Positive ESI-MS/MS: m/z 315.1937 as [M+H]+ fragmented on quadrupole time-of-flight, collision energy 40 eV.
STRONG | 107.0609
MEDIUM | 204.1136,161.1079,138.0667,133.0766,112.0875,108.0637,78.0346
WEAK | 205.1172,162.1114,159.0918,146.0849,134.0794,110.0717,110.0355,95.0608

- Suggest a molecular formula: C16H22N6O
- PRECURSOR_FORMULA: C16H23N6O+
- Main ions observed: 204.1136 C11H14N3O+, 161.1079 C10H13N2+, 159.0918 C10H11N2+, 138.0667 C6H8N3O+, 133.0766 C8H9N2+, 112.0875 C5H10N3+, 107.0609 C6H7N2+, 78.0346 C5H4N+
- IHD? 9
- What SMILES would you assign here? CCn1cc(NC(=O)NC2CCN(c3ccccn3)CC2)cn1
